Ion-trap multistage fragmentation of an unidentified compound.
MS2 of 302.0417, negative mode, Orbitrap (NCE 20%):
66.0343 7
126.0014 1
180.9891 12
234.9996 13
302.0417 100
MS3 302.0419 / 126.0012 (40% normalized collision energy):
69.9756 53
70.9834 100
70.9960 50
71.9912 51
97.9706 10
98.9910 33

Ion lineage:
C14H12N3OS2-, minus C9H8N2S gives C5H4NOS-
{"adduct": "[M-H]-", "formula": "C14H13N3OS2", "smiles": "O=C(CCn1cccc1)Nc1nc(-c2cccs2)cs1"}
